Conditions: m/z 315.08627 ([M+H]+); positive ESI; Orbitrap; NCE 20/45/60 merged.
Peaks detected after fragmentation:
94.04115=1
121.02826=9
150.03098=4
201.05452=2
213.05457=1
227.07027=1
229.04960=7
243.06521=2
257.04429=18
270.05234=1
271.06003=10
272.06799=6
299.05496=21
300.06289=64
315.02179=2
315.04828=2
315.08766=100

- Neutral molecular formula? C17H14O6
- Inferred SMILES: COc1cc(O)c2c(=O)c(OC)c(-c3ccc(O)cc3)oc2c1
- Compound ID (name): Kumatakenin
- Which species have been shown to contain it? Glycyrrhiza glabra, Chiliadenus iphionoides and others
